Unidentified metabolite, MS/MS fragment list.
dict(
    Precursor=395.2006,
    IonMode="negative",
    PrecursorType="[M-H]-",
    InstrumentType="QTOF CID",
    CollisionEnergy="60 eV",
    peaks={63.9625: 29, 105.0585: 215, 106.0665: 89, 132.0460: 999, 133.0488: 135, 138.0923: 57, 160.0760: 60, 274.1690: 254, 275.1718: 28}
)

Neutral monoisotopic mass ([M-H]-): 395.2006 + 1.0073 = 396.2079 Da
Formula: C20H32N2O4S, -1.0 ppm, RDBE 6 (one of 72 candidates at 10 ppm).
Assign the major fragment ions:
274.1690 C16H22N2O2-, loss of C4H9O2S
160.0760 C10H10NO-, loss of C10H21NO3S
138.0923 C8H12NO-, loss of C12H19NO3S
132.0460 C8H6NO-, loss of C12H25NO3S
106.0665 C7H8N-, loss of C13H23NO4S
105.0585 C7H7N-, loss of C13H24NO4S
The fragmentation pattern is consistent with CCCCN1CCOCC1C(=O)Nc1cccc(CS(=O)(=O)C(C)(C)C)c1, formula C20H32N2O4S.
A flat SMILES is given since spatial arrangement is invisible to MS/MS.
